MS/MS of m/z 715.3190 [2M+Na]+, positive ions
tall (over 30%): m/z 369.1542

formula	C17H22N4O4
rdbe	9
instrument	Bruker timsTOF Pro 2
collision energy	20/40/60 eV combined
ccs	268.2
